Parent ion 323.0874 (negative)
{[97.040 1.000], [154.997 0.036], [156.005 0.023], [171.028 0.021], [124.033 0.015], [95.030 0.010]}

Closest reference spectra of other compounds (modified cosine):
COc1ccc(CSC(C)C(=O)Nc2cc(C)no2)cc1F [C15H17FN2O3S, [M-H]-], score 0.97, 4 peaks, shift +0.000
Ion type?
[M-H]-
Candidate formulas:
C15H17FN2O3S (+0.9 ppm), C26H12 (+2.4 ppm), C13H16F4N2OS (+8.4 ppm); 73 CHNOPSFCl formulas within 10 ppm
Best-fit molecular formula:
C15H17FN2O3S
Fragment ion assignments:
154.997 C7H4FOS-, 97.040 C4H5N2O-
Structure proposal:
COc1ccc(F)cc1CSC(C)C(=O)Nc1cc(C)no1
Instrument:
Bruker timsTOF Pro 2
CE:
40 eV
Collision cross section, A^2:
172.7
